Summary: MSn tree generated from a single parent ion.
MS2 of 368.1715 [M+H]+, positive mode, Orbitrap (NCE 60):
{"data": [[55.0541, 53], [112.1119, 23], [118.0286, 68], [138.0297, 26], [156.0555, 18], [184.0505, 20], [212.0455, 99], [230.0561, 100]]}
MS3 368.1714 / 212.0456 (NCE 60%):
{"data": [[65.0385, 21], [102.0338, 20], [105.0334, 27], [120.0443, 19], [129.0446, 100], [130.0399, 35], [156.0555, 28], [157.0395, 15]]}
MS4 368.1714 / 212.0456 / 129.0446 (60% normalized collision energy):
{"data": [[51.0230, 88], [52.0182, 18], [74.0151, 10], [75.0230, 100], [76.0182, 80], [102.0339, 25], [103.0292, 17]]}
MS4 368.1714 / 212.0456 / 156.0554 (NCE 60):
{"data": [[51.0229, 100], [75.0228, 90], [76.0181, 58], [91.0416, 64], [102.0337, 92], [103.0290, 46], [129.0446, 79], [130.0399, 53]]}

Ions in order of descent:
C19H22N5O3+, minus C8H16N2O gives C11H6N3O2+, minus C2O2 gives C9H6N3+
{"formula": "C19H21N5O3", "smiles": "CC1CCCCCN1C(=O)c1cc(-c2ccco2)n2cnc(C(N)=O)c2n1"}
